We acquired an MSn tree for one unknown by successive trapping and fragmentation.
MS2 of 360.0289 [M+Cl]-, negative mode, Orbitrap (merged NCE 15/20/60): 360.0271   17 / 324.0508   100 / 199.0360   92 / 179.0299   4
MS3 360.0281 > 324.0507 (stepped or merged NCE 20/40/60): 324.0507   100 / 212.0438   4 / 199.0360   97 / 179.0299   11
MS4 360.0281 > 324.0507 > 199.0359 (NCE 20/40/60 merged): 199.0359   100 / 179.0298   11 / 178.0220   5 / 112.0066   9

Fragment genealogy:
C15H11Cl2F3N3- -(ClH)-> C15H10ClF3N3-
1. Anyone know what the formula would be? C15H11ClF3N3
2. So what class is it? Organoheterocyclic compounds > Benzimidazoles
3. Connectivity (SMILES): Nc1nc2cc(C(F)(F)F)ccc2n1Cc1ccc(Cl)cc1
